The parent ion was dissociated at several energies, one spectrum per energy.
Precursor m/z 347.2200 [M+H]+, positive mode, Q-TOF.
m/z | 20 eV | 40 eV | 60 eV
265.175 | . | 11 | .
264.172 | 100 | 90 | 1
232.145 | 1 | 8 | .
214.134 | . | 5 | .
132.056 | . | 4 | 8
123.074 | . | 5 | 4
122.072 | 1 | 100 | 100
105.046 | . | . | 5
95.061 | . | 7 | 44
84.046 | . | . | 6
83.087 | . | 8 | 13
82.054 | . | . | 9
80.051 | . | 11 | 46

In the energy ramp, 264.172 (C14H22N3O2+) starts as the base peak and 122.072 (C6H8N3+) ends as it.
Which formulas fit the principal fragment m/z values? 264.172 C14H22N3O2+; 122.072 C6H8N3+; 95.061 C5H7N2+; 83.087 C6H11+; 80.051 C5H6N+
Write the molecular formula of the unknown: C17H26N6O2
What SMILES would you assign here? COC1CC(c2nncn2C)N(Cc2noc(C3CCCCC3)n2)C1
